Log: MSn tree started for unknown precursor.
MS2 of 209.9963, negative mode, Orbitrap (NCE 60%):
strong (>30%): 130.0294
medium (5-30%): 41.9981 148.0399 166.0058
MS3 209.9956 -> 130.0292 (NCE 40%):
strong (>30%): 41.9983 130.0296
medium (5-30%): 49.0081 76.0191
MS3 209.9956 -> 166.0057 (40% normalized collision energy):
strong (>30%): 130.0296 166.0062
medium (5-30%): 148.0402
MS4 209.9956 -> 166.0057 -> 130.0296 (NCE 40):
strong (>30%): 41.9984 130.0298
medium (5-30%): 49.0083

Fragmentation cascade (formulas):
C9H5ClNO3- -(CHClO2)-> C8H4NO-
C9H5ClNO3- -(CO2)-> C8H5ClNO- -(ClH)-> C8H4NO-
1. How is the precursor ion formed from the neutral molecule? [M-H]-
2. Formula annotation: C9H6ClNO3
3. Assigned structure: O=C1Cc2cc(C(=O)O)c(Cl)cc2N1
